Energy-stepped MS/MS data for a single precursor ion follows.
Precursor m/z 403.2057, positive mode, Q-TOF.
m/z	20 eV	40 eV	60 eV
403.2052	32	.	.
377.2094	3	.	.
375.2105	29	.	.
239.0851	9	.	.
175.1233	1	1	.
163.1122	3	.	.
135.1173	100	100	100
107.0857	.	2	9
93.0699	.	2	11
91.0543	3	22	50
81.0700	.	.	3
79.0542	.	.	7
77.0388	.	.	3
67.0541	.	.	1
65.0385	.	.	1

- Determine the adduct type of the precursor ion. [M+H]+
- Which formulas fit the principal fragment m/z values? 375.2105 C21H31N2O2S+, 135.1173 C10H15+, 93.0699 C7H9+, 91.0543 C7H7+
- State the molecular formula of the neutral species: C22H30N2O3S
- Deduced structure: C1CN(S(=O)(=O)Cc2ccccc2)CCN1C(=O)C12CC3CC(CC(C3)C1)C2
